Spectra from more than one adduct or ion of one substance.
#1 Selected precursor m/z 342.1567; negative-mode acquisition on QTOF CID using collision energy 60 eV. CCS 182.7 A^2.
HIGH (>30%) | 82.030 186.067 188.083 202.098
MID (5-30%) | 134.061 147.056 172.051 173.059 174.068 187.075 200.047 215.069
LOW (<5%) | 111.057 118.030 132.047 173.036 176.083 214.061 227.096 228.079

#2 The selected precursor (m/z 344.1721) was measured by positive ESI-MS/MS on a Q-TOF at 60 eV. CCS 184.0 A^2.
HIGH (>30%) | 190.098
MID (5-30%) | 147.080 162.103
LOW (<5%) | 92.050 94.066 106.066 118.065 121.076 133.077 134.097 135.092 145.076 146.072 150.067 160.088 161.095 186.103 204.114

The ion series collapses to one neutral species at 343.1640 from 342.1567 as [M-H]-, 343.1648 from 344.1721 as [M+H]+.
FORMULA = C17H21N5O3
FRAGMENTS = from the [M+H]+ precursor, 204.114 C11H14N3O+; 190.098 C10H12N3O+; 162.103 C9H12N3+; 121.076 C7H9N2+
SMILES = Cc1cc(CNC(=O)CCc2c(C)c3c(C)nn(C)c3[nH]c2=O)no1
